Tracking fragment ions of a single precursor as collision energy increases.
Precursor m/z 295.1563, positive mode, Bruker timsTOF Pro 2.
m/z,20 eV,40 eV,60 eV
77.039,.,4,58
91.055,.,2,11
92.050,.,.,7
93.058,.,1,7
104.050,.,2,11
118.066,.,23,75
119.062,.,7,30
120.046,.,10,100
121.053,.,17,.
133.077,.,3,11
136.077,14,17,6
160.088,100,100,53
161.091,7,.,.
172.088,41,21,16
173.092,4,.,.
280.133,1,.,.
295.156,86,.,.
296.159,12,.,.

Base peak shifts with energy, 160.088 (C9H10N3+) first, then 120.046 (C7H6NO+) at the top of the ramp.
{"adduct": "[M+H]+", "fragments": "172.088 C10H10N3+, 160.088 C9H10N3+, 136.077 C8H10NO+, 120.046 C7H6NO+, 118.066 C8H8N+, 104.050 C7H6N+, 91.055 C7H7+, 77.039 C6H5+", "formula": "C17H18N4O", "smiles": "c1ccc(NCc2nnc(-c3ccccc3)n2C)c(OC)c1"}
